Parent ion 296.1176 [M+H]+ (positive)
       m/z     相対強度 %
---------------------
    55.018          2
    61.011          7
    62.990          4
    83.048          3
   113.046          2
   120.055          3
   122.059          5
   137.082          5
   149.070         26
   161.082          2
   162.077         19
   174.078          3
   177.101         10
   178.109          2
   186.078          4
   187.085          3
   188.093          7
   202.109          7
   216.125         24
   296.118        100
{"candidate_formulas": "C12H17N5O2S (+0.1 ppm), C11H19ClFN3O3 (+1.4 ppm), C7H12F3N9O (-4.6 ppm); 14 CHNOPSFCl formulas within 5 ppm", "formula": "C12H17N5O2S", "smiles": "CCCc1cc(N2CC(S(C)(=O)=O)C2)n2ncnc2n1", "instrument": "Orbitrap ID-X", "collision_energy": "stepped or merged NCE 20/45/60"}
